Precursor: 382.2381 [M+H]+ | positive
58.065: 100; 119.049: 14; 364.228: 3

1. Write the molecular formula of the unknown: C24H31NO3
2. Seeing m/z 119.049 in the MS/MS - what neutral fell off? C16H25NO2
3. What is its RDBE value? 10
4. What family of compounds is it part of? Phenylpropanoids and polyketides > Depsides and depsidones
5. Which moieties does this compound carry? ester; alcohol; tertiary amine; benzene ring
6. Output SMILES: Cc1ccc(C(=O)Oc2ccc(C(CN(C)C)C3(O)CCCCC3)cc2)cc1
7. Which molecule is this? Ansofaxine
8. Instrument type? Orbitrap ID-X
9. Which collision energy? NCE 30
